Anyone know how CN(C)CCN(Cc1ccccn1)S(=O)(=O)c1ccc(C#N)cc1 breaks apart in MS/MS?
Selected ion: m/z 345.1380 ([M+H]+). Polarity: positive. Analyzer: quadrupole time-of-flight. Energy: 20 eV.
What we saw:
intense [> 30 %] | 178.134 [C10H16N3+], 300.081 [C15H14N3O2S+], 345.138 [C17H21N4O2S+]
moderate [5–30 %] | 133.076 [C8H9N2+]
faint [≤ 5 %] | 72.081 [C4H10N+], 135.092 [C8H11N2+]
